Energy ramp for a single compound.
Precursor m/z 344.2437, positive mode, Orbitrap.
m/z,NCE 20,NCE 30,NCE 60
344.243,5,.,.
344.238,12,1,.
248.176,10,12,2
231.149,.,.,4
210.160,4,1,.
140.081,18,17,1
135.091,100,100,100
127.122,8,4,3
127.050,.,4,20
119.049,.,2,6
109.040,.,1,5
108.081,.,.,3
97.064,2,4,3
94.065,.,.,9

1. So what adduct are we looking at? [M+H]+
2. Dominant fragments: 248.176 C14H22N3O+, 140.081 C6H10N3O+, 135.091 C8H11N2+
3. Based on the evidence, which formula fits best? C19H29N5O
4. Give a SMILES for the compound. CCC(CC)n1nc(C)cc1C(=O)N(C)C1CCCc2c1cnn2C
